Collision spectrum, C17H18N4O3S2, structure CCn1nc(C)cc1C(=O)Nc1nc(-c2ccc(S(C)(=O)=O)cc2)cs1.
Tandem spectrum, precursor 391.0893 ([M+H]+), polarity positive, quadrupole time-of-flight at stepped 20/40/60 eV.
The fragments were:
83.0601; 14 | 109.0398; 75 | 111.0918; 26 | 134.0188; 8 | 137.0714; 31 | 176.0404; 6 | 202.0201; 24 | 255.0263; 7 | 281.0053; 14 | 345.0474; 3 | 363.0578; 4 | 391.0901; 100
CCS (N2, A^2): 203.4
